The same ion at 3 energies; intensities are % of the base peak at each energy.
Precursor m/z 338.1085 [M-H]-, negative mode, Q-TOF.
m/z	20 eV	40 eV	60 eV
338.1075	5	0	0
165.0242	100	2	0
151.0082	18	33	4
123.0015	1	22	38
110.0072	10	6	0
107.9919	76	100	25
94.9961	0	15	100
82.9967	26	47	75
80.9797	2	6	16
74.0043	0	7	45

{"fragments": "165.0242 C6H5N4S-, 151.0082 C5H3N4S-, 82.9967 C4H3S-, 80.9797 C4HS-", "formula": "C17H17N5OS", "name": "N-(1,2,3,4-tetrahydronaphthalen-1-yl)-2-[5-(thiophen-2-yl)-2H-1,2,3,4-tetrazol-2-yl]acetamide", "smiles": "O=C(Cn1nnc(-c2cccs2)n1)NC1CCCc2ccccc21"}
